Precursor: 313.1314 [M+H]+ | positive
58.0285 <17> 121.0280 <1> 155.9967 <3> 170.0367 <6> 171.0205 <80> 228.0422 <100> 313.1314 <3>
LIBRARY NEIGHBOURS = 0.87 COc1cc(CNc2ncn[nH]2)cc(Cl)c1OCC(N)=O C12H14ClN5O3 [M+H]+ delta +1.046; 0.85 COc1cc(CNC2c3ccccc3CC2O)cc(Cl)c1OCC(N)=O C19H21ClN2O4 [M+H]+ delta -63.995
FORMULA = C15H21ClN2O3
FRAGMENTS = 228.0422 C10H11ClNO3+; 171.0205 C8H8ClO2+; 170.0367 C8H9ClNO+; 155.9967 C7H5ClO2+; 58.0285 C2H4NO+
SMILES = COc1cc(CNC2CCCC2)cc(Cl)c1OCC(N)=O
INSTRUMENT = Orbitrap ID-X
COLLISION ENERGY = merged NCE 15/20/60
